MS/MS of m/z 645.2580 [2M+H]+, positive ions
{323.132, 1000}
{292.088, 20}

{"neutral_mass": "322.1241", "formula": "C15H16F2N4O2", "precursor_ion": "C30H33F4N8O4+", "instrument": "Bruker timsTOF Pro 2", "collision_energy": "20 eV", "ccs": "232.6"}
